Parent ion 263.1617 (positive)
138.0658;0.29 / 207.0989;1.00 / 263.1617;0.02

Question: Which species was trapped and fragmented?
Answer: [M+H]+
Question: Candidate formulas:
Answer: C14H21F3O (-0.1 ppm), C12H18N6O (+0.8 ppm), C12H26N2S2 (+2.6 ppm), C9H19FN6O2 (-3.5 ppm), C17H20F2 (+4.3 ppm)
Question: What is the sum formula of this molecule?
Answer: C12H18N6O
Question: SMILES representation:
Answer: Cc1cc(NC(=O)Cn2cncn2)n(C(C)(C)C)n1
Question: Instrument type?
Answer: Orbitrap ID-X
Question: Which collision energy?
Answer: 15% (normalized)
